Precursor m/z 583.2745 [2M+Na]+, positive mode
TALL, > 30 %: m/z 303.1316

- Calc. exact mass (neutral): 280.1423
- State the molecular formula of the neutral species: C14H20N2O4
- Looking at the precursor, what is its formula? C28H40N4NaO8+
- Assign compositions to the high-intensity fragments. 303.1316 C14H20N2NaO4+
- MS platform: Bruker timsTOF Pro 2
- Collision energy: 20/40/60 eV combined
- Collision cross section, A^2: 232.6
